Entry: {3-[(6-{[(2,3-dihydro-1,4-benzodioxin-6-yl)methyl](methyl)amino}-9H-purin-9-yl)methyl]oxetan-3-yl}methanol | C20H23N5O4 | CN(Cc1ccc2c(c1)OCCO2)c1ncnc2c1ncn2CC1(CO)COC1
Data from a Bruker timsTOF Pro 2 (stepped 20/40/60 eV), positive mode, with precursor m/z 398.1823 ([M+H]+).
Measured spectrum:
# major, over 30%
149.0608, 398.1827
# moderate, 5 to 30%
123.0447, 262.1308
# minor, up to 5%
77.0392, 105.0340, 121.0656
Collision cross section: 197.8
